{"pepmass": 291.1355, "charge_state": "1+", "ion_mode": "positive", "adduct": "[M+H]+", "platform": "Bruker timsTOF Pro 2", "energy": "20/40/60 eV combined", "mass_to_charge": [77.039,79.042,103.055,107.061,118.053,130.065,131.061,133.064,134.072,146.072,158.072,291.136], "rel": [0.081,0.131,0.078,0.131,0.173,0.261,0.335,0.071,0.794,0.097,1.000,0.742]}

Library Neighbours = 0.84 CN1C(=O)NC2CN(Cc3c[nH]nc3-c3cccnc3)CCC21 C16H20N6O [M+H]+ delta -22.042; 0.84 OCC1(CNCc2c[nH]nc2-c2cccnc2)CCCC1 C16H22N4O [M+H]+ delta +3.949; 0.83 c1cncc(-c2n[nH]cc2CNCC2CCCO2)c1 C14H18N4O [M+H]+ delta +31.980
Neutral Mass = 290.1280
Formula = C16H14N6
Fragments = 158.072 C9H8N3+, 146.072 C8H8N3+, 134.072 C7H8N3+, 133.064 C7H7N3+, 131.061 C8H7N2+, 118.053 C7H6N2+, 79.042 C5H5N+, 77.039 C6H5+
Groups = aniline nitrogen; benzene ring; pyridine; pyrazole
Smiles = c1cncc(-c2n[nH]cc2CNc2ccc3[nH]ncc3c2)c1
